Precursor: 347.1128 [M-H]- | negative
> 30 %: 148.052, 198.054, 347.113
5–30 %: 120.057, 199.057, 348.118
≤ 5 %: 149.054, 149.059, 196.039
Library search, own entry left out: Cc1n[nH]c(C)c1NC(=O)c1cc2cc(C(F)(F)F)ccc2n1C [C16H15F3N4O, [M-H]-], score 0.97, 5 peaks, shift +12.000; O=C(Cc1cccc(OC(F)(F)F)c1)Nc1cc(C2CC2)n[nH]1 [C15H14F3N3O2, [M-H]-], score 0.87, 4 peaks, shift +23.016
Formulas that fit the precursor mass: C17H15F3N4O (+0.8 ppm), C10H25ClN4O5S (-9.6 ppm), C11H22F2N2O6S (+9.8 ppm); 91 CHNOPSFCl formulas within 10 ppm
Neutral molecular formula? C17H15F3N4O
Key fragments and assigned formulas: 198.054 C10H7F3N-, 148.052 C7H6N3O-, 120.057 C6H6N3-
Propose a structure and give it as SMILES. Cn1c(C(=O)NCc2ccnc(C)n2)cc2cc(C(F)(F)F)ccc21
Instrument: Bruker timsTOF Pro 2
CE: 20 eV
Collision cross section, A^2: 183.5
